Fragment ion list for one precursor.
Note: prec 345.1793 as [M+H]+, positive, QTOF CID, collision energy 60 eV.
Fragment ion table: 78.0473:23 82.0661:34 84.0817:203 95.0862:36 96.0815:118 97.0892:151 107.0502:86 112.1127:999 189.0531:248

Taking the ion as [M+H]+, the neutral mass is 345.1793 - 1.0073 = 344.1720 Da.
Mass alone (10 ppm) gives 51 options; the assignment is C17H23F3N2O2, error +2.5 ppm, RDBE 6.
Interpretation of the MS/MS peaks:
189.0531 C9H8F3O+, loss of C8H16N2O
112.1127 C7H14N+, loss of C10H10F3NO2
97.0892 C6H11N+, loss of C11H13F3NO2
96.0815 C6H10N+, loss of C11H14F3NO2
84.0817 C5H10N+, loss of C12H14F3NO2; tetrahydropyridinium (piperidine type)
Fragment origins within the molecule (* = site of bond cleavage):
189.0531 *Cc1ccc(OCC(F)(F)F)cc1
112.1127 *C1NCCCC1(C)C
Answer: C17H23F3N2O2, FC(F)(F)COc1ccc(CNC(=O)C2NCCCC2(C)C)cc1
